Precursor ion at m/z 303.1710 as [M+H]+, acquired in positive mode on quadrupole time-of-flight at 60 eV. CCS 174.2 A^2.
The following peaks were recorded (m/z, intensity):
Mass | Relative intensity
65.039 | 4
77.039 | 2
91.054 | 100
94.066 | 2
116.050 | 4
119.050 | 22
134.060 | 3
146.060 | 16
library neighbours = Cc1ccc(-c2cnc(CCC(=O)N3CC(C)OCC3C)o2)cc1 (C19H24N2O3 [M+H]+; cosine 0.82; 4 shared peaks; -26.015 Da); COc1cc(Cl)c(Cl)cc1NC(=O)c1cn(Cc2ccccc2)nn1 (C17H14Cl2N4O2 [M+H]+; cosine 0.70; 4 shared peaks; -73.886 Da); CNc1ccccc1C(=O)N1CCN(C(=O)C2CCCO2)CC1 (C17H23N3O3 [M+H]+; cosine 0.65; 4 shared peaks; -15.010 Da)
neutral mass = 302.1630
candidate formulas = C8H24FN6O3P (+1.9 ppm), C17H22N2O3 (+2.3 ppm), C15H27O4P (-3.2 ppm); 21 CHNOPSFCl formulas within 10 ppm
formula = C17H22N2O3
fragments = 146.060 C9H8NO+, 119.050 C8H7O+, 91.054 C7H7+
diagnostic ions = 91.054 = benzyl/tropylium, 77.039 = phenyl
rdbe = 8
groups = amide; lactam; methoxy; benzene ring; piperidine
smiles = COCc1ccccc1C(=O)N1CCC2(CC1)CNC(=O)C2
